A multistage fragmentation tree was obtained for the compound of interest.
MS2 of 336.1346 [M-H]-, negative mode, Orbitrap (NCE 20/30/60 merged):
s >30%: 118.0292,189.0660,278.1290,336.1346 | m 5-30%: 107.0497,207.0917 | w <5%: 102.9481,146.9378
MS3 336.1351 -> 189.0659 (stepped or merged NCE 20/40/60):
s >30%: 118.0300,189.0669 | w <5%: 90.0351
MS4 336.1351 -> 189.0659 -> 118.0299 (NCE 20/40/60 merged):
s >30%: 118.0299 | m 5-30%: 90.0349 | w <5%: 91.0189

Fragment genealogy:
C19H18N3O3- -(C9H9NO)-> C10H9N2O2- -(C3H5NO)-> C7H4NO-
{"formula": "C19H19N3O3", "smiles": "CCc1nnc(-c2cccc(OCC(=O)Nc3ccccc3C)c2)o1"}
